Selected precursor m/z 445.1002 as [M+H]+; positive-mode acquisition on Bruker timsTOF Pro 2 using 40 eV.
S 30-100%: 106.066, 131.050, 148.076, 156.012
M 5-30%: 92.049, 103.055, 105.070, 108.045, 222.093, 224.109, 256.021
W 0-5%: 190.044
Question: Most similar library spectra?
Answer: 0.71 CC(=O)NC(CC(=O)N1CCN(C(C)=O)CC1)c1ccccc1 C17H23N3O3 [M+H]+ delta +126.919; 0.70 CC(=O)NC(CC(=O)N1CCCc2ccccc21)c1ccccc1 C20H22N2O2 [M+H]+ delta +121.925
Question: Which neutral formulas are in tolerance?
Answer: C20H20N4O4S2 (+0.7 ppm), C21H13FN8OS (+2.7 ppm), C15H28Cl2F2O6S (-5.1 ppm), C14H14F2N8O7 (-5.5 ppm), C15H18F2N8O2S2 (-7.4 ppm); 348 CHNOPSFCl formulas within 10 ppm
Question: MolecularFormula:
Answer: C20H20N4O4S2
Question: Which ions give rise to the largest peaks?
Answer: 156.012 C6H6NO2S+; 148.076 C9H10NO+; 131.050 C9H7O+; 106.066 C7H8N+; 92.049 C6H6N+
Question: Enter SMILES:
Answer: CC(=O)NC(CC(=O)Nc1ccc(S(=O)(=O)Nc2nccs2)cc1)c1ccccc1
